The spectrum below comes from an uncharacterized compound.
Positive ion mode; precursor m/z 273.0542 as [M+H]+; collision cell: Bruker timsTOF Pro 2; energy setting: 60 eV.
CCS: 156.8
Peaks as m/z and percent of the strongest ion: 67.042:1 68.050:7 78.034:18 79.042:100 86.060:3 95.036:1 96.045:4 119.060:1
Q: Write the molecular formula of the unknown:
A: C10H12N2O5S
Q: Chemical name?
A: (2R,4R)-4-hydroxy-1-(pyridine-3-sulfonyl)pyrrolidine-2-carboxylic acid
Q: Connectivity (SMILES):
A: O=C(O)C1CC(O)CN1S(=O)(=O)c1cccnc1
